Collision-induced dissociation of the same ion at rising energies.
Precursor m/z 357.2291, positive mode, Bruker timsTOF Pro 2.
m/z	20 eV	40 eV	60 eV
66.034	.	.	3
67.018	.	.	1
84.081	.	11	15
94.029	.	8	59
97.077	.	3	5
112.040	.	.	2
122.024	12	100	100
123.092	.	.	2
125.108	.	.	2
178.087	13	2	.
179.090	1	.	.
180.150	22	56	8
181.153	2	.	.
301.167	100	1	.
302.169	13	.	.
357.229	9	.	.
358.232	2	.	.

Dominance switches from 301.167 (C16H21N4O2+) to 122.024 (C6H4NO2+) across the collision energy range.
Which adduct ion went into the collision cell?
[M+H]+
Top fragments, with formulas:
301.167 C16H21N4O2+; 180.150 C10H18N3+; 178.087 C10H12NO2+; 122.024 C6H4NO2+; 94.029 C5H4NO+; 84.081 C5H10N+
Which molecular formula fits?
C20H28N4O2
Please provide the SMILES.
CCn1cc(C2CCN(C(=O)c3cccnc3OCC(C)C)CC2)cn1
